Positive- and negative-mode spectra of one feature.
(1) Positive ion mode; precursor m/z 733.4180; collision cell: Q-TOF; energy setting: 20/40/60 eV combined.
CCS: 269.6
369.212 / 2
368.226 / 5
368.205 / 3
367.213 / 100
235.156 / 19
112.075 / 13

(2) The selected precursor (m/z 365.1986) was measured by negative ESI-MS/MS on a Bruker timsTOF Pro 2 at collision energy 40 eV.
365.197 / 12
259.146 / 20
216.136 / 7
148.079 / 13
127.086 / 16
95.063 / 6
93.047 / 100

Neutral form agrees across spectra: 366.2054 from 733.4180 as [2M+H]+, 366.2059 from 365.1986 as [M-H]-.
FORMULA: C21H26N4O2
FRAGMENTS: from the [M-H]- precursor, 259.146 C15H19N2O2-; 127.086 C6H11N2O-; 95.063 C5H7N2-; 93.047 C5H5N2-
SMILES: O=C(CCc1ccccc1)N1CCC(C(=O)N2CCc3[nH]ncc3C2)CC1
